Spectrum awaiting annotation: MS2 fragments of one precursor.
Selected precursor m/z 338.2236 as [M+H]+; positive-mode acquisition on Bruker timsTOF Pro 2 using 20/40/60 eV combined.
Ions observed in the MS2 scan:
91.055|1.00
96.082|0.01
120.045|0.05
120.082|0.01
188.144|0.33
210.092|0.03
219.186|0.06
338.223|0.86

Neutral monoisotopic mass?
337.2154
State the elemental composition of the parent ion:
C21H28N3O+
Dominant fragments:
219.186 C14H23N2+; 210.092 C14H12NO+; 188.144 C13H18N+; 120.045 C7H6NO+; 91.055 C7H7+
m/z 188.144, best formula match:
C13H18N+
For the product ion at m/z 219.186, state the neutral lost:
C7H5NO
Diagnostic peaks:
91.055 = benzyl/tropylium
Chemical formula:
C21H27N3O
Double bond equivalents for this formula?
10
Which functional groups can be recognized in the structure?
amide, tertiary amine, benzene ring, pyridine, piperidine
Identify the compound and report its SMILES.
C(=O)(Cc1cccnc1)N(C)C1CCN(Cc2ccccc2)CC1C
